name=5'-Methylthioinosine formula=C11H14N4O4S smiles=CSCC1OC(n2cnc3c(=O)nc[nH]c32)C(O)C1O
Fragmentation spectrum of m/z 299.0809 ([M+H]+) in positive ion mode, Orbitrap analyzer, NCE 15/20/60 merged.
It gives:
61.0105 52 C2H5S+
69.0333 3 C4H5O+
75.0261 37 C3H7S+
97.0283 13 C5H5O2+
103.0211 5 C4H7OS+
137.0458 13 C5H5N4O+
145.0319 43 C6H9O2S+
163.0425 100 C6H11O3S+
